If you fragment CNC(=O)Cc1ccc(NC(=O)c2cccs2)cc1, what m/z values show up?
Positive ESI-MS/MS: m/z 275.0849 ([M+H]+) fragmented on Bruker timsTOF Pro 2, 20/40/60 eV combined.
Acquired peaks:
strong (>30%): 110.9907 244.0431
medium (5-30%): 82.9952 216.0481 275.0848
weak (<5%): 106.0660 132.0451 246.0409
